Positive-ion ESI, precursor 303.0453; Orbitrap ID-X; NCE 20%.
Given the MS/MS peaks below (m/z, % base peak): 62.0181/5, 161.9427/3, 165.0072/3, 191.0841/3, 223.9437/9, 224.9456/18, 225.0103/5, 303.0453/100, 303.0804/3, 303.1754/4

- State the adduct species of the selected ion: [M+H]+
- Elemental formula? C16H12Cl2N2
- Which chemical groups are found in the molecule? benzene ring; pyridine; aryl chloride
- Propose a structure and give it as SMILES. Nc1nc2cc(Cl)ccc2cc1Cc1ccc(Cl)cc1
